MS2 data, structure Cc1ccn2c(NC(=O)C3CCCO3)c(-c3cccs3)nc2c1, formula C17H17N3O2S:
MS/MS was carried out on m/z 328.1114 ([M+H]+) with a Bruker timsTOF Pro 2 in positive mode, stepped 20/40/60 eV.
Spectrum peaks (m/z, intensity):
92.050 19
93.057 10
203.064 14
229.067 10
230.075 20 C12H12N3S+
256.054 15 C13H10N3OS+
300.117 23 C16H18N3OS+
328.112 100 C17H18N3O2S+
CCS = 175.3
